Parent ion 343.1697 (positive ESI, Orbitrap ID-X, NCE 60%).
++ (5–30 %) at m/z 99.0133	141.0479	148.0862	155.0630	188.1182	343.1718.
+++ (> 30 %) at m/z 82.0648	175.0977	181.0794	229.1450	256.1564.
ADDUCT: [M+H]+
FORMULA: C17H22N6S
PRECURSOR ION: C17H23N6S+
SMILES: c1(C)cc(N2CCC(c3nnc(CC)s3)CC2)n2nc(C)cc2n1
